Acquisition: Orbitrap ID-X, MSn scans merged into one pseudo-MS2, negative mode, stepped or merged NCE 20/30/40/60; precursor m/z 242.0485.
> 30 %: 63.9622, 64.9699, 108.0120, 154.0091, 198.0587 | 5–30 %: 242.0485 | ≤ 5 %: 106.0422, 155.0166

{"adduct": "[M-H]-", "formula": "C10H13NO4S", "fragments": "198.0587 C9H12NO2S-, 154.0091 C7H6O2S-, 108.0120 C2H6NO2S-, 64.9699 HO2S-, 63.9622 O2S-", "smiles": "CN(C)S(=O)(=O)c1ccc(C)c(C(=O)O)c1"}
